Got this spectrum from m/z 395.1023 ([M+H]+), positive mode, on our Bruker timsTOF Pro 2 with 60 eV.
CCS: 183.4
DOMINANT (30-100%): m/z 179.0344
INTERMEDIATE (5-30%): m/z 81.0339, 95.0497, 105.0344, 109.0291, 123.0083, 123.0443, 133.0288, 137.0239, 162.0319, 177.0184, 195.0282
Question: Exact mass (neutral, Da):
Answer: 394.0947
Question: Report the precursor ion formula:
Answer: C16H19N4O6S+
Question: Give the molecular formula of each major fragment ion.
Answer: 179.0344 C9H7O4+; 177.0184 C9H5O4+; 137.0239 C7H5O3+; 133.0288 C8H5O2+; 123.0443 C7H7O2+; 123.0083 C6H3O3+; 109.0291 C6H5O2+; 105.0344 C7H5O+
Question: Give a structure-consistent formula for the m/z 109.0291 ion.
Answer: C6H5O2+
Question: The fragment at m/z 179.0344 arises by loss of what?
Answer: C7H12N4O2S
Question: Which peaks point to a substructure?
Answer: 105.0344 = benzoyl
Question: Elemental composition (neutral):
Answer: C16H18N4O6S
Question: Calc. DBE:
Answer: 10
Question: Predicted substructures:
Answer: carboxylic acid, sulfonamide, benzene ring, pyrrolidine
Question: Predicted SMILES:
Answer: n1ncn(C)c1C1CCCN1S(=O)(=O)c1cc2c(c(C(=O)O)c1)OCCO2
